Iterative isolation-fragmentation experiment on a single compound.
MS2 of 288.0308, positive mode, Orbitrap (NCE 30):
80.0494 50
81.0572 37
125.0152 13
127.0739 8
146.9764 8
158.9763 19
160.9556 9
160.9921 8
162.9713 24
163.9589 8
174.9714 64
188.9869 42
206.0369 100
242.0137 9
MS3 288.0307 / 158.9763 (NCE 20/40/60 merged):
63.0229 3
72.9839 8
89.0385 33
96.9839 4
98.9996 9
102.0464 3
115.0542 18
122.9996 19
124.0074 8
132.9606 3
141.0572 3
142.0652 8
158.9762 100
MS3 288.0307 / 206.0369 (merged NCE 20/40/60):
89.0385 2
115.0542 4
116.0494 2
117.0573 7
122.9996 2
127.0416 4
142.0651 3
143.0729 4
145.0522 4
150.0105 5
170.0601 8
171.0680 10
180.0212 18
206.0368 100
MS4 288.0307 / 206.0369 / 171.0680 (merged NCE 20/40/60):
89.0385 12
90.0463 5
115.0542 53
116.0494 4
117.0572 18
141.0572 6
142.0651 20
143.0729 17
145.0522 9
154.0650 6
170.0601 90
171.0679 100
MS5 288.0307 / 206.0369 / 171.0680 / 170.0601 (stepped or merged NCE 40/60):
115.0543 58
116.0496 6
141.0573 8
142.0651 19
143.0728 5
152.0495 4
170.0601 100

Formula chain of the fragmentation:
C11H12Cl2N3O2+, minus C4H7N3O2 gives C7H5Cl2+
ADDUCT	[M+H]+
FORMULA	C11H11Cl2N3O2
SMILES	OCc1cn(CCOc2c(Cl)cccc2Cl)nn1
